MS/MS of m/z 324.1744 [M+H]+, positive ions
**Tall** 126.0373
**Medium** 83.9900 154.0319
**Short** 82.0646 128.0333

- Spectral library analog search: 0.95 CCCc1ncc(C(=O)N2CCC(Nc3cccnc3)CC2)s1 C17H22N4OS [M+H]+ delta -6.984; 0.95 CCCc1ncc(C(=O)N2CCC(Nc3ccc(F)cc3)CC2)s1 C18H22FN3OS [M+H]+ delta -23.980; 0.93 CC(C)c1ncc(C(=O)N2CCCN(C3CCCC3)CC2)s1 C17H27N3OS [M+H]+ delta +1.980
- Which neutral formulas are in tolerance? C16H25N3O2S (+1.2 ppm), C11H26ClN7S (+3.8 ppm), C9H22FN9OS (+5.9 ppm), C8H21F4N7O2 (-6.7 ppm), C16H22FN3O3 (+8.1 ppm); 27 CHNOPSFCl formulas within 10 ppm
- Provide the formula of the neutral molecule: C16H25N3O2S
- functional_groups: amide; tertiary amine; morpholine; pyrrolidine; thiazole
- SMILES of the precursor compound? CCCc1ncc(C(=O)N2CC(C)C(N3CCOCC3)C2)s1
- MS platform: Bruker timsTOF Pro 2
- Which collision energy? 60 eV
- CCS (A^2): 179.1
